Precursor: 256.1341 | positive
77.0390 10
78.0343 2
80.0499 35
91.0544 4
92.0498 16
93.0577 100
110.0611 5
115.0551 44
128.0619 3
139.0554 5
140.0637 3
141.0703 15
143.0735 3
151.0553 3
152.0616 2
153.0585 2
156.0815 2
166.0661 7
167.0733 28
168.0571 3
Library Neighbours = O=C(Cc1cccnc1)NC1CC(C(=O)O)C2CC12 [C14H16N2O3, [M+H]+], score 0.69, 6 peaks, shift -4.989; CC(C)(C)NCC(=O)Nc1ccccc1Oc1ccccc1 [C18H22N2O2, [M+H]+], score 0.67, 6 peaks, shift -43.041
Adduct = [M+H]+
Formula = C16H17NO2
Fragments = 167.0733 C12H9N+, 141.0703 C11H9+, 93.0577 C6H7N+, 92.0498 C6H6N+, 80.0499 C5H6N+
Name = N-(3-phenoxyphenyl)butanamide
Smiles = C(C)CC(=O)Nc1cccc(Oc2ccccc2)c1
Instrument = Bruker timsTOF Pro 2
Collision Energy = 60 eV
Ccs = 163.2
